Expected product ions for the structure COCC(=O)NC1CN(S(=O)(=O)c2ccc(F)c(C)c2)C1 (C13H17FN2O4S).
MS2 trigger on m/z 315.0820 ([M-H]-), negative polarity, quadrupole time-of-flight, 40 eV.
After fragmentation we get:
peaks = [
    (173.0078,100,"C7H6FO2S-"),
    (109.0459,72,"C7H6F-"),
    (188.0194,31,"C7H7FNO2S-"),
    (214.0344,26,"C9H9FNO2S-"),
    (114.0563,23,"C5H8NO2-"),
    (87.0453,13,"C4H7O2-"),
    (124.0568,8),
    (125.0400,5)
]
